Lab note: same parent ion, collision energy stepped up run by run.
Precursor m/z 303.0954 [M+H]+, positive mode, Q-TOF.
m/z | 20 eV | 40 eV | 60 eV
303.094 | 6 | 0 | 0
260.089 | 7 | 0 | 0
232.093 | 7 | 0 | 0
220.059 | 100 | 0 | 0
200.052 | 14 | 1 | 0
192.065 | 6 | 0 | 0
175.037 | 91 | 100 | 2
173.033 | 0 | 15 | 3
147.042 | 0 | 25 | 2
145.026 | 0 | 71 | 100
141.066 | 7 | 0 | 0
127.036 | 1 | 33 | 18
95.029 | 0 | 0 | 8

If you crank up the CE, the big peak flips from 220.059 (C9H9F3NO2+) to 145.026 (C7H4F3+).
{"fragments": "220.059 C9H9F3NO2+, 200.052 C9H8F2NO2+, 175.037 C8H6F3O+, 147.042 C7H6F3+, 145.026 C7H4F3+, 127.036 C7H5F2+", "formula": "C13H13F3N2O3", "smiles": "O=C(COc1cccc(C(F)(F)F)c1)NC(=O)NC1CC1"}
